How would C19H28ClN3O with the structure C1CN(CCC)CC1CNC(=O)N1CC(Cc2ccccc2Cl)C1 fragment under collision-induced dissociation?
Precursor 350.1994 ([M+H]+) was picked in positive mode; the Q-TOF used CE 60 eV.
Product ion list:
Large (> 30 %): 82.0655 [C5H8N+]; 84.0810 [C5H10N+]; 124.1128 [C8H14N+]; 125.0159 [C7H6Cl+]; 126.1287 [C8H16N+]; 127.0874 [C6H11N2O+]; 169.1344 [C9H17N2O+]
Medium (5–30 %): 89.0390 [C7H5+]; 98.0970 [C6H12N+]; 115.0550 [C9H7+]; 128.0628 [C10H8+]; 129.0705 [C10H9+]; 130.0781 [C10H10+]
Small (≤ 5 %): 67.0416 [C4H5N+]; 70.0654 [C4H8N+]; 72.0813 [C4H10N+]; 99.0008; 125.0724 [C6H9N2O+]; 167.1196 [C9H15N2O+]
Collision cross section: 187.2
